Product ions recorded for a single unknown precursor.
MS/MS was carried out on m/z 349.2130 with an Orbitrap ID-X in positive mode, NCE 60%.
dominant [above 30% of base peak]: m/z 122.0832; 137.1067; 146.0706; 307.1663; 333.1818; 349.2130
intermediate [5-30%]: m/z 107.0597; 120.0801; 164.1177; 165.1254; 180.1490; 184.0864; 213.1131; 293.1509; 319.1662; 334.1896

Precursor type [M+H]+; M(neutral) = 349.2130 - 1.0073 = 348.2057 Da.
Only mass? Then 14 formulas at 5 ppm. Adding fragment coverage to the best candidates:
C12H28N8O2S +0.4 ppm, 77%
C20H24N6 -1.5 ppm, 100%
C17H25FN6O -4.8 ppm, 100%
Fragment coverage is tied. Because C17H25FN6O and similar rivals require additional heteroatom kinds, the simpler C20H24N6 is chosen (-1.5 ppm; RDBE 12).
Interpretation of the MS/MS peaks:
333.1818 C19H21N6+, loss of CH4
319.1662 C18H19N6+, loss of C2H6
307.1663 C17H19N6+, loss of C3H6
213.1131 C12H13N4+, loss of C8H12N2
184.0864 C11H10N3+, loss of C9H15N3
164.1177 C9H14N3+, loss of C11H11N3
146.0706 C8H8N3+, loss of C12H17N3
137.1067 C8H13N2+, loss of C12H12N4
122.0832 C7H10N2+, loss of C13H15N4
Taken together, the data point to CC(C)(C)c1ccc(N2CC3CN(c4ccc(C#N)nc4)CC3C2)nn1 (C20H24N6).
